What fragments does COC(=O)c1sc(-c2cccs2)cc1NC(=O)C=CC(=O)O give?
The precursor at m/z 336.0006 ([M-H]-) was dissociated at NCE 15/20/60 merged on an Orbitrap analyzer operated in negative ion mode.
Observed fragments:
strong (>30%): 237.9995 [C10H8NO2S2-]
medium (5-30%): 72.9749 138.9677 178.9863 292.0097 [C13H10NO3S2-] 335.9990 [C14H10NO5S2-]
weak (<5%): 165.9785 179.9941
